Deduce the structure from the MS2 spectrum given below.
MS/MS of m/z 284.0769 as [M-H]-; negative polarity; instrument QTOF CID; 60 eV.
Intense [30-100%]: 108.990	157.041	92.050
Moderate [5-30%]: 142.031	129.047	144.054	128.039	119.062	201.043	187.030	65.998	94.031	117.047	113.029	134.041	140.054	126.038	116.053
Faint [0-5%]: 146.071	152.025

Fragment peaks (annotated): 108.990 C3F3O-, 92.050 C6H6N-
Precursor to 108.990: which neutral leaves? C8H9N5
What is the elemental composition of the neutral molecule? C11H10F3N5O
Annotated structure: O=C(CC(F)(F)F)Nc1ccc(Cc2nnn[nH]2)cc1
